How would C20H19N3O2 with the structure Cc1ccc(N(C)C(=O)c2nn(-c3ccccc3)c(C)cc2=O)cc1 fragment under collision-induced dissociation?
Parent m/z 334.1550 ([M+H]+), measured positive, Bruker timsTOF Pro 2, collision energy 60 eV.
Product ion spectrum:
dominant [above 30% of base peak] at m/z 142.0532.
intermediate [5-30%] at m/z 77.0388 / 89.0390 / 103.0549 / 115.0425 / 116.0500 / 130.0660 / 155.0612 / 156.0686 / 185.0720.
minor [below 5%] at m/z 114.0341 / 118.0649 / 128.0499 / 140.0503.
